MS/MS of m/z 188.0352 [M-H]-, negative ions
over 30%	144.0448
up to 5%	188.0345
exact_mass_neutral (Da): 189.0426. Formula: C10H7NO3. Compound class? Organoheterocyclic compounds > Quinolines and derivatives > Quinoline carboxylic acids. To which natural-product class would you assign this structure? Alkaloids; Anthranilic acid alkaloids; Acridone alkaloids. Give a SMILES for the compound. O=C(O)c1cc(=O)c2ccccc2[nH]1. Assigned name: kynurenic acid. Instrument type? Orbitrap ID-X. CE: 20% (normalized).
